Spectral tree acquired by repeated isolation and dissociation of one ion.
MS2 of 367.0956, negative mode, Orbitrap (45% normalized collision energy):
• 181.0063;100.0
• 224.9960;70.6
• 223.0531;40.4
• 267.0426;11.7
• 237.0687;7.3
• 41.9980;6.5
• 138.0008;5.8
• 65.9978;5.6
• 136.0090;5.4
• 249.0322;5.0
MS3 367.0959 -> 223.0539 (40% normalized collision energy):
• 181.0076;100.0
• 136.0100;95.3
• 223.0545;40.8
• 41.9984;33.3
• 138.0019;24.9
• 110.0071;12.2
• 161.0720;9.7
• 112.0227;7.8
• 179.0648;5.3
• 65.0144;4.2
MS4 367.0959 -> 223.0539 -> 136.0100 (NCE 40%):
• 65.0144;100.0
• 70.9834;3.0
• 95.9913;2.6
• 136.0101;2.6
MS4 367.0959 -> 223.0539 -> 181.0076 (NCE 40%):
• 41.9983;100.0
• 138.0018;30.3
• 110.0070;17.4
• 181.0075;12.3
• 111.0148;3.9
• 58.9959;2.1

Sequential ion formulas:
C16H19N2O6S- -(C6H8O4)-> C10H11N2O2S- -(C4H7O2)-> C6H4N2S-
C16H19N2O6S- -(C6H8O4)-> C10H11N2O2S- -(C3H6)-> C7H5N2O2S-
1. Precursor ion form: [M-H]-
2. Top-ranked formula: C16H20N2O6S
3. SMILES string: Cc1c(C(=O)O)sc2[nH]c(=O)n(C(C)(C)C(=O)OC(C)(C)C)c(=O)c12
